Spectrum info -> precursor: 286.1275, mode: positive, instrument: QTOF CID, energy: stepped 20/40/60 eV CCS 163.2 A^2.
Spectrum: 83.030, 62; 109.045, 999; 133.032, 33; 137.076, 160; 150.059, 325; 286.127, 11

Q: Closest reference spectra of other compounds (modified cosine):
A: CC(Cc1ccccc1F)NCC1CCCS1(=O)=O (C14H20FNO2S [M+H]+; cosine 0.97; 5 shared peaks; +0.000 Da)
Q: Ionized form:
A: [M+H]+
Q: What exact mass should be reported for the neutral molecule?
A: 285.1199
Q: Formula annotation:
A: C14H20FNO2S
Q: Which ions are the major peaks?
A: 150.059 C5H12NO2S+; 137.076 C9H10F+; 109.045 C7H6F+
Q: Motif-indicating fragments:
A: 109.045 = fluorobenzyl
Q: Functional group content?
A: sulfone; secondary amine; benzene ring; aryl fluoride
Q: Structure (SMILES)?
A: N(CC1CCCS1(=O)=O)C(CC)c1ccccc1F
